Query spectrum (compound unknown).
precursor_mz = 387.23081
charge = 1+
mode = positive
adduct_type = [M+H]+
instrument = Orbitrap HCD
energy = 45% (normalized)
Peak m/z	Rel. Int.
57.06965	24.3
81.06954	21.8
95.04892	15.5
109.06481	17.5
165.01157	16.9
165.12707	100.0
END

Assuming [M+H]+, subtracting the adduct gives 387.23081 - 1.0073 = 386.2235 Da for the neutral.
Elemental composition C19H34N2O4S (-1.0 ppm, RDBE 4), picked from 31 formulas within 5 ppm.
Taking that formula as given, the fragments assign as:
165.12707 C11H17O+, loss of C8H18N2O3S
109.06481 C7H9O+, loss of C12H26N2O3S
95.04892 C6H7O+, loss of C13H28N2O3S
81.06954 C6H9+, loss of C13H26N2O4S
57.06965 C4H9+, loss of C15H26N2O4S; butyl cation
Cleavage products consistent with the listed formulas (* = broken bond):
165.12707 *C(=O)C1CC(*)(CCC(C)(C)C)C1
95.04892 *CCC1(O)CC(*)C1
57.06965 *C(C)(C)C
Confirmed: CC(C)(C)CCC1(O)CC(C(=O)N2CCOC3(CCS(=N)(=O)CC3)C2)C1 (C19H34N2O4S).
